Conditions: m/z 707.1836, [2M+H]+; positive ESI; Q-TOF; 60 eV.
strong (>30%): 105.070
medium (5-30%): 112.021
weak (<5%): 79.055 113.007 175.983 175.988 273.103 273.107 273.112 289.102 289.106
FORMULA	C15H19N3O3S2
SMILES	s1c(CNC(=O)N(C)Cc2ccc(C)cc2)ccc1S(N)(=O)=O
